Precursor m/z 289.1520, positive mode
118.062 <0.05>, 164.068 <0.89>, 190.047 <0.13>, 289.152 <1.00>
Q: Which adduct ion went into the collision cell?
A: [M+Na]+
Q: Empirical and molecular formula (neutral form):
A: C14H22N2O3
Q: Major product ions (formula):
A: 190.047 C8H9NNaO3+, 164.068 C7H11NNaO2+, 118.062 C6H9NNa+
Q: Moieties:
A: carboxylic acid; urea; piperidine; pyrrolidine
Q: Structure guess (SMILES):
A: C1CCCCC1NC(=O)N1C2CCC(C2)C1C(=O)O
Q: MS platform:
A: Orbitrap ID-X
Q: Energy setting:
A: NCE 20
